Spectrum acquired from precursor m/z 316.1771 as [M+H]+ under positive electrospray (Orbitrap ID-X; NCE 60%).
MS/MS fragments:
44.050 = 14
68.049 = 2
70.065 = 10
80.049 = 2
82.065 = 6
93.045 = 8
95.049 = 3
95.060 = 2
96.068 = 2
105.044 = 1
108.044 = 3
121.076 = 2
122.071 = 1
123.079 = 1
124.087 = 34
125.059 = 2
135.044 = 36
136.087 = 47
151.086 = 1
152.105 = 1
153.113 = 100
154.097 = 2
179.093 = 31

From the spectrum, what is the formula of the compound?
C16H21N5O2
Identify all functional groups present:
urea, benzene ring, pyrimidine
Any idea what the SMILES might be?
CCOc1ccc(NC(=O)NCc2nccc(N(C)C)n2)cc1
